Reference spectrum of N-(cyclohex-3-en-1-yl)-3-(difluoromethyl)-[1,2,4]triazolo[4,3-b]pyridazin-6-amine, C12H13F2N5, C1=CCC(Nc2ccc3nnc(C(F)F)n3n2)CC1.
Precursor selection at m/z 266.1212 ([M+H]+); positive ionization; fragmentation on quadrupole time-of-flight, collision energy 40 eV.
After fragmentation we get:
186.0590  1000 = C6H6F2N5+
166.0528  848 = C6H5FN5+
79.0548  143 = C6H7+
81.0706  111 = C6H9+
212.0751  108 = C8H8F2N5+
266.1214  96 = C12H14F2N5+
136.0621  93 = C5H6N5+
77.0391  63 = C6H5+
138.0466  62
171.0483  60 = C6H5F2N4+
94.0406  50
151.0423  37 = C6H4FN4+
110.0407  37
157.0456  32
83.0300  31
106.0530  28
192.0684  22 = C8H7FN5+
123.0354  21
